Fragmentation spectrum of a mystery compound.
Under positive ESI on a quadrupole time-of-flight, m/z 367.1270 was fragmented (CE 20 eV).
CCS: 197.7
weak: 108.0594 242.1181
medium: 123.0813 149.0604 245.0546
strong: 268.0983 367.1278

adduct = [M+H]+
formula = C18H17F3N2O3
smiles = COc1cc(C(=O)Nc2cccc(C(=O)NCC(F)(F)F)c2)ccc1C
